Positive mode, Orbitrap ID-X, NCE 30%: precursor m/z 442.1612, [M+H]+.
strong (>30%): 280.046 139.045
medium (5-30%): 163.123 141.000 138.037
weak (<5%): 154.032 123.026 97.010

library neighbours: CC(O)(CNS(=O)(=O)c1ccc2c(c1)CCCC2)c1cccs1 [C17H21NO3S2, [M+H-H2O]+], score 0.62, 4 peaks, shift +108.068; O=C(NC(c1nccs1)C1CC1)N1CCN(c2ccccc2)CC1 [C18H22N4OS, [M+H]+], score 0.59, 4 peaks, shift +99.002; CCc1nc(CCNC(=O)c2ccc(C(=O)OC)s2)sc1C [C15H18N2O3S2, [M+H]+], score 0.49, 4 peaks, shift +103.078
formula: C23H27N3O2S2
rdbe: 12
smiles: CC(NS(=O)(=O)c1ccccc1)C(c1cccs1)N1CCN(c2ccccc2)CC1
